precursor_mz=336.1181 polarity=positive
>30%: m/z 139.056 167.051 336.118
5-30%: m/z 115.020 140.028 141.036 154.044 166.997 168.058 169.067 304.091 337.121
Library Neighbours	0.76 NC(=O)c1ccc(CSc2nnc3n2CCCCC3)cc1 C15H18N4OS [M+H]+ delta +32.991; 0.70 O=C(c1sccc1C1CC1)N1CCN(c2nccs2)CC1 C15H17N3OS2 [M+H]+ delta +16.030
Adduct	[M+H]+
Formula	C16H18FN3O2S
Neutral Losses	CH4O (methanol) to 304.091
Rdbe	9
Groups	ester; methoxy; thioether; benzene ring; aryl fluoride
Smiles	COC(=O)c1ccc(CSc2nnc3n2CCCCC3)cc1F
Name	methyl 2-fluoro-4-({5H,6H,7H,8H,9H-[1,2,4]triazolo[4,3-a]azepin-3-ylsulfanyl}methyl)benzoate
Instrument	Bruker timsTOF Pro 2
Collision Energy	stepped 20/40/60 eV
Ccs	173.9
